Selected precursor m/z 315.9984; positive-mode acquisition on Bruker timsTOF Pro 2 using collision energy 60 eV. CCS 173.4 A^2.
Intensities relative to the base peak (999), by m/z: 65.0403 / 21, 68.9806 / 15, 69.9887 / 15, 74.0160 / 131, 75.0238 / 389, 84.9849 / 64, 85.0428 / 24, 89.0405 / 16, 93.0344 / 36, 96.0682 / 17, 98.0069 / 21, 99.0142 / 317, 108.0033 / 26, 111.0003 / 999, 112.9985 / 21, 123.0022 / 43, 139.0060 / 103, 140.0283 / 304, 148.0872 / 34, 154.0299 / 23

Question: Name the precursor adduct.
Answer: [M+H-CH3OH]+
Question: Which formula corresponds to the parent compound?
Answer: C12H14ClN3O3S2
Question: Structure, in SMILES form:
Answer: COC(C)(C)c1nsc(NS(=O)(=O)c2ccccc2Cl)n1
